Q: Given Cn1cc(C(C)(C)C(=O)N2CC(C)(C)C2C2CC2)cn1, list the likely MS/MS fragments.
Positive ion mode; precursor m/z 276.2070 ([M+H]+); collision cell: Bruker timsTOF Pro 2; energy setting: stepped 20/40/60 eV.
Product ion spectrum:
+++ (>30%): 123.0923 [C7H11N2+] | ++ (5-30%): 95.0606; 180.1138 [C9H14N3O+]; 83.0605 [C4H7N2+]; 276.2076 [C16H26N3O+] | + (<5%): 82.0653 [C5H8N+]
CCS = 165.8
